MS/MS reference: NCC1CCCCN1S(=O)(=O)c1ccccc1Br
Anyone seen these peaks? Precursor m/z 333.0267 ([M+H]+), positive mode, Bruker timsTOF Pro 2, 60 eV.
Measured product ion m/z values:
74.016 / 4 [C6H2+]; 75.023 / 3 [C6H3+]; 76.031 / 3 [C6H4+]; 82.066 / 2 [C5H8N+]; 84.081 / 6 [C5H10N+]; 96.082 / 4 [C6H10N+]; 154.950 / 100 [C6H4Br+]; 182.956 / 6
Collision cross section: 162.8
